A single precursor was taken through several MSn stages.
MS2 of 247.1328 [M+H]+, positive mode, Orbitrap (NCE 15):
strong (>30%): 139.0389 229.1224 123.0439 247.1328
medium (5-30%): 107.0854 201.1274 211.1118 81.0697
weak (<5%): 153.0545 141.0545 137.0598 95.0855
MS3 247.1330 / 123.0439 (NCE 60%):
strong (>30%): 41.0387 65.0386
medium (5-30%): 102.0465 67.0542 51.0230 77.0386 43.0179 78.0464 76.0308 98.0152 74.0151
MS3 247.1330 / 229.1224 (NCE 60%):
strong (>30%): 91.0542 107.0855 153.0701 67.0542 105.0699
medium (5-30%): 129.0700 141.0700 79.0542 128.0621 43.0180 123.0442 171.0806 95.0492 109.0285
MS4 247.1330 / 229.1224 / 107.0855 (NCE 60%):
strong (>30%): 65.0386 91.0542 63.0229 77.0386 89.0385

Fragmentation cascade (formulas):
C15H19O3+, minus H2O gives C15H17O2+
1. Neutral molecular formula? C15H18O3
2. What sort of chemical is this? Lipids and lipid-like molecules > Prenol lipids > Sesquiterpenoids
3. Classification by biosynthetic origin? Terpenoids > Sesquiterpenoids
4. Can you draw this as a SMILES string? CC1=CCCC2(C)OC2C(=O)c2c(C)coc2C1
5. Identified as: Zederone
